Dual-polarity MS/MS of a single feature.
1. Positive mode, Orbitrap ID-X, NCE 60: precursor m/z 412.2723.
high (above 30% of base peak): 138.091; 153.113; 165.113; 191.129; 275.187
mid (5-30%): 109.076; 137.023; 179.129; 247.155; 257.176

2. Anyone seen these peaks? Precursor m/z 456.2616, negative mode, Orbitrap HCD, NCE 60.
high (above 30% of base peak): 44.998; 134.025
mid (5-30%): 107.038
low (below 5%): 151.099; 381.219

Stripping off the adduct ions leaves 411.2650 from 412.2723 as [M+H]+; 411.2634 from 456.2616 as [M+HCOO]-.
FORMULA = C23H33N5O2
FRAGMENTS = from the [M+HCOO]- precursor, 134.025 C7H4NO2-; 107.038 C6H5NO-
SMILES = CCCNc1cc(N2CCC(CCC(=O)Nc3ccc(OCC)cc3)CC2)ncn1
